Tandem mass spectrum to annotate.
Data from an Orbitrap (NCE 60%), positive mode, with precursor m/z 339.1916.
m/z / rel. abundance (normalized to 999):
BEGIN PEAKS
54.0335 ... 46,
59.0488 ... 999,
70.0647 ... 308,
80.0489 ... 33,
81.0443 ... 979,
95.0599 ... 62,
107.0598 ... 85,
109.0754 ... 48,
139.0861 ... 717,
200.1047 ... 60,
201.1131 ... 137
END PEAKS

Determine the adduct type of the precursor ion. [M+H]+. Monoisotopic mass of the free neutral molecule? 338.1855. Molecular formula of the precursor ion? C18H23N6O+. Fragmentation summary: 201.1131 C11H13N4+; 200.1047 C11H12N4+; 139.0861 C7H11N2O+; 109.0754 C6H9N2+; 107.0598 C6H7N2+; 95.0599 C5H7N2+; 81.0443 C4H5N2+; 59.0488 C3H7O+. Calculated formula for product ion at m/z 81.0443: C4H5N2+. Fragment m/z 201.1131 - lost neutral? C7H10N2O. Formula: C18H22N6O. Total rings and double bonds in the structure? 11. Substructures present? methoxy; aniline nitrogen; pyridine; pyrazole; pyrimidine. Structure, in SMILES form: COCCn1cc(CNc2nc(-c3cccnc3)nc(C)c2C)cn1.
